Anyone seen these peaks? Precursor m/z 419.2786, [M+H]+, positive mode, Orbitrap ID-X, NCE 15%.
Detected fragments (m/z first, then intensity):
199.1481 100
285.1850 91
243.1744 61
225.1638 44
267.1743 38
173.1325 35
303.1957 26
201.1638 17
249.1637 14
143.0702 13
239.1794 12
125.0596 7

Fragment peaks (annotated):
285.1850 C19H25O2+, 243.1744 C17H23O+, 199.1481 C15H19+
Which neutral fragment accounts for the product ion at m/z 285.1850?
C6H14O3
Provide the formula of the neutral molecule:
C25H38O5
Unsaturation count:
7
From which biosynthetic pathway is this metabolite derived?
Polyketides; Cyclic polyketides
Structural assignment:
CCC(C)(C)C(=O)OC1CC(C)C=C2C=CC(C)C(CCC3CC(O)CC(=O)O3)C21
Name:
simvastatin
